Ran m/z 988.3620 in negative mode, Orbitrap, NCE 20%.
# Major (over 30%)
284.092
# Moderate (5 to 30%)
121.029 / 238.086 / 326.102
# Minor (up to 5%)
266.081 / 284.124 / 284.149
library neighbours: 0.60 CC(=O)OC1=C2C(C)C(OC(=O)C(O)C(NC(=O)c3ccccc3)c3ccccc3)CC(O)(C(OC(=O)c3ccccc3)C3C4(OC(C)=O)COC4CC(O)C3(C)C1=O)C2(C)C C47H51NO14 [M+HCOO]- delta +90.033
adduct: [M+HCOO]-
formula: C50H57NO17
fragments: 284.092 C16H14NO4-, 266.081 C16H12NO3-, 238.086 C15H12NO2-
class: Lipids and lipid-like molecules / Prenol lipids
smiles: CC(=O)OC12COC1CC(OC1OCC(O)C(O)C1O)C1(C)C(=O)C(O)C3=C(C)C(OC(=O)C(O)C(NC(=O)c4ccccc4)c4ccccc4)CC(O)(C(OC(=O)c4ccccc4)C21)C3(C)C
name: 10-Deacetyl-7-xylosyl Paclitaxel
